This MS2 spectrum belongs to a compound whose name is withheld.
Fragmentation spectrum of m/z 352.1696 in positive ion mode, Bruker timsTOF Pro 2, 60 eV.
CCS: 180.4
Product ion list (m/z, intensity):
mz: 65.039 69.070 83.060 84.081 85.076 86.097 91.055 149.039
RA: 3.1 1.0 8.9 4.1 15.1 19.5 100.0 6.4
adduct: [M+H]+
formula: C17H25N3O3S
smiles: O=C(Cc1ccccc1)N1CCN(S(=O)(=O)N2CCCCC2)CC1
name: 2-phenyl-1-[4-(piperidine-1-sulfonyl)piperazin-1-yl]ethan-1-one
